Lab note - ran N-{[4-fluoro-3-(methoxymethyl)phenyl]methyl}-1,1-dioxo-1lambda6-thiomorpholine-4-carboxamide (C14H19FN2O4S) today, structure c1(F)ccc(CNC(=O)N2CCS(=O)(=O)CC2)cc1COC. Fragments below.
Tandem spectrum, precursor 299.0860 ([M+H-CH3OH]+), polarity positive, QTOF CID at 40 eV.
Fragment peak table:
# mass/charge;Intensity;annotation
68.051;87;C4H6N+
77.040;76;
98.007;66;
109.045;98;C7H6F+
136.056;100;C8H7FN+
162.022;55;C5H8NO3S+
